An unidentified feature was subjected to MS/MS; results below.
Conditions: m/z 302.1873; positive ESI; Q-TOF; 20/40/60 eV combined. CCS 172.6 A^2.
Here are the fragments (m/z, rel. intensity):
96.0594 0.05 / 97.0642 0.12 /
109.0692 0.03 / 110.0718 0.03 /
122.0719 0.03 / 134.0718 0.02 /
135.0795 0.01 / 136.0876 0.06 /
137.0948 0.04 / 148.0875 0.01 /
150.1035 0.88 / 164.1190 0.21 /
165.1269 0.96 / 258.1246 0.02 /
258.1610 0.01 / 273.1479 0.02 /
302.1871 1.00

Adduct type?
[M+H]+
What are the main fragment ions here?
164.1190 C9H14N3+; 150.1035 C8H12N3+; 136.0876 C7H10N3+; 110.0718 C5H8N3+; 97.0642 C6H9O+
Identify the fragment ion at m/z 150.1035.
C8H12N3+
Formula:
C17H23N3O2
Total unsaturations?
8
Annotation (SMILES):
CCOc1ccccc1OCc1nnc2n1CC(C)(C)CC2
